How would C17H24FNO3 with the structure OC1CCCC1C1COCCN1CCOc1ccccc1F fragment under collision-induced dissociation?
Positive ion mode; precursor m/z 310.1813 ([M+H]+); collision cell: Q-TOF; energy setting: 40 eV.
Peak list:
(85.053 14); (91.055 10); (112.077 24); (139.057 18); (182.099 34); (210.093 8); (224.109 100); (292.171 11)
CCS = 169.5
